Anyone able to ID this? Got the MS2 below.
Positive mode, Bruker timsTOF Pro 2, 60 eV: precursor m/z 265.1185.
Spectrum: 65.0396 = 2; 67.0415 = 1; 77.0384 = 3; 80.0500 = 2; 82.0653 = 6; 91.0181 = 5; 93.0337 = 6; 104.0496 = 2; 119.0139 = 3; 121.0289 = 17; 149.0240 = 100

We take [M+H]+, so the intact neutral weighs 265.1185 - 1.0073 = 264.1112 Da.
For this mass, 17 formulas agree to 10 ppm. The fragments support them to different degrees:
C13H16N2O4 +0.8 ppm, 100%
C11H18F2N2OS +1.6 ppm, 82%
C14H12N6 -4.2 ppm, 86%
C7H17N6O3P +4.7 ppm, 82%
C11H13FN6O -8.6 ppm, 98%
Candidate C13H16N2O4 preferred (+0.8 ppm, RDBE 7); candidates such as C11H13FN6O achieve the same coverage only with more heteroatom kinds.
Breaking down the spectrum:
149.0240 C8H5O3+, loss of C5H12N2O
121.0289 C7H5O2+, loss of C6H12N2O2
119.0139 C7H3O2+, loss of C6H14N2O2
93.0337 C6H5O+, loss of C7H12N2O3
91.0181 C6H3O+, loss of C7H14N2O3
82.0653 C5H8N+, loss of C8H9NO4
77.0384 C6H5+, loss of C7H12N2O4; phenyl
Fragment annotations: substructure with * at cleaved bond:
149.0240 *C(=O)c1cccc2c1OCO2
121.0289 *c1cccc2c1OCO2
119.0139 *c1cccc2c1OCO2
82.0653 *CC1CNCC1*
Spectrum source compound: O=C(NCC1CNCC1O)c1cccc2c1OCO2, C13H16N2O4.
